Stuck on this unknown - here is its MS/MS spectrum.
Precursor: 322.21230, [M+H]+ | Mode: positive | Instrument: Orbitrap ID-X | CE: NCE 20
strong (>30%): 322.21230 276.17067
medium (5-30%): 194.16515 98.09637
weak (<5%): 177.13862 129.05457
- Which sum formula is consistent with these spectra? C17H27N3O3
- Propose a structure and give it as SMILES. CCOC(=O)CCC(=O)N1CCC(Cn2nc(C)cc2C)CC1
